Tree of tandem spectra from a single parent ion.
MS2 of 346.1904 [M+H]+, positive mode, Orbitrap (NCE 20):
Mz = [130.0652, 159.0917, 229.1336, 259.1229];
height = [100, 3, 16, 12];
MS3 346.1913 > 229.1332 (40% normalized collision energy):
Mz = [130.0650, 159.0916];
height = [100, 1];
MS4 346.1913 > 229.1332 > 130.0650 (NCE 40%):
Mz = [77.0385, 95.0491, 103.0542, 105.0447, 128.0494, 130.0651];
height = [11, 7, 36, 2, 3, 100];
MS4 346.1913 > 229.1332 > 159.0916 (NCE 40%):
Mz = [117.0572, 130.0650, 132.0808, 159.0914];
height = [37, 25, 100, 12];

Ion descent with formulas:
C22H24N3O+ -(C8H7N)-> C14H17N2O+ -(C5H9NO)-> C9H8N+
C22H24N3O+ -(C8H7N)-> C14H17N2O+ -(C4H6O)-> C10H11N2+
Suggest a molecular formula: C22H23N3O
Enter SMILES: CCCC(=O)N(Cc1cccc2[nH]ccc12)Cc1cccc2[nH]ccc12
